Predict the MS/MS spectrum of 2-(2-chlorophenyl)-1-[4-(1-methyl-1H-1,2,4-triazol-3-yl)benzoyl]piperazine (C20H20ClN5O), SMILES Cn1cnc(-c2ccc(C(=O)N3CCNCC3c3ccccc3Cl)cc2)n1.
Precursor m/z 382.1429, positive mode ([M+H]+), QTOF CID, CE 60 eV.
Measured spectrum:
Peak m/z: 77.039,90.035,103.055,104.050,115.042,117.045,129.045,131.061,143.048,158.072,186.067
rel_int: 0.02,0.12,0.06,0.06,0.07,0.18,0.04,0.14,0.05,1.00,0.28
